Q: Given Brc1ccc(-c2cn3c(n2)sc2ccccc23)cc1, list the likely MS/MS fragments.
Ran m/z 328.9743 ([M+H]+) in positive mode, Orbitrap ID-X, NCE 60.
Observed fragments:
218.0838 3
223.0450 13
224.0527 3
249.0480 12 C15H9N2S+
250.0558 100 C15H10N2S+
328.9742 6 C15H10BrN2S+
